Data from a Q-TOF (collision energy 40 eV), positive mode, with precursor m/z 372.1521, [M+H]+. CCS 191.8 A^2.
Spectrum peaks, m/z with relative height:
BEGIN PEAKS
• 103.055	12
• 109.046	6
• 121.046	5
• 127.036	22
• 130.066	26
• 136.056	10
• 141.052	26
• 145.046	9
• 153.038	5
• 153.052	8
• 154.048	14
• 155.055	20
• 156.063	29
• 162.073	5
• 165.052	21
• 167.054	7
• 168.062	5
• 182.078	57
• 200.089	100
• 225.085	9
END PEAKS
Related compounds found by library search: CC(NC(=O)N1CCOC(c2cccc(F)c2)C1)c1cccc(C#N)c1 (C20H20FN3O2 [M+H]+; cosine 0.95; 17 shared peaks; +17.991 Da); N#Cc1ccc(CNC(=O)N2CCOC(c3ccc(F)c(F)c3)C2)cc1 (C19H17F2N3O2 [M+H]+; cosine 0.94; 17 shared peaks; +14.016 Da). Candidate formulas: C20H19F2N3O2 (+0.8 ppm), C17H20F3N3O3 (-2.3 ppm), C16H15F2N9 (+8.0 ppm); 80 CHNOPSFCl formulas within 10 ppm. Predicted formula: C20H19F2N3O2. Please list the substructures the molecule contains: nitrile, urea, benzene ring, morpholine, aryl fluoride. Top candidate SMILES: CC(NC(=O)N1CCOC(c2ccc(F)c(F)c2)C1)c1cccc(C#N)c1.
